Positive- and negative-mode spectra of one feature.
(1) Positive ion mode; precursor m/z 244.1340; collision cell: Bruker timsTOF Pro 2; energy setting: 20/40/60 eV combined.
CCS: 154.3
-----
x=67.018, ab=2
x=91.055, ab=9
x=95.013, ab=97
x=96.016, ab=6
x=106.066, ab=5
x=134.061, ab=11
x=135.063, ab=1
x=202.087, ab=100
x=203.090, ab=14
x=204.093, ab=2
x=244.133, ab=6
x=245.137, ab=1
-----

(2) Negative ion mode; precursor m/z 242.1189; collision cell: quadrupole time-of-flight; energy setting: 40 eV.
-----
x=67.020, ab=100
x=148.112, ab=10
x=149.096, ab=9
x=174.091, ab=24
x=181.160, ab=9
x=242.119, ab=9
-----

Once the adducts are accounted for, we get 243.1267 from 244.1340 as [M+H]+; 243.1262 from 242.1189 as [M-H]-.
formula	C15H17NO2
fragments	from the [M+H]+ precursor, 202.087 C12H12NO2+; 134.061 C8H8NO+; 106.066 C7H8N+; 95.013 C5H3O2+; 91.055 C7H7+
smiles	Cc1cccc(C(C)C)c1NC(=O)c1ccoc1
